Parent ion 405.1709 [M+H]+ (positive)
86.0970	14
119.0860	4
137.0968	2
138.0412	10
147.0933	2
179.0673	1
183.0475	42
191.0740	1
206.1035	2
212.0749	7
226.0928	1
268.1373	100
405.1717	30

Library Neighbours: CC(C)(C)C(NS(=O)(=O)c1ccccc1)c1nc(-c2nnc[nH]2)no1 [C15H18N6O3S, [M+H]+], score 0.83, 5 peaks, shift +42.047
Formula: C18H24N6O3S
Precursor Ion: C18H25N6O3S+
Smiles: CC(C)CC(NS(=O)(=O)c1ccc(C(C)C)cc1)c1nc(-c2nnc[nH]2)no1
Instrument: Bruker timsTOF Pro 2
Collision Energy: 20 eV
Ccs: 211.0
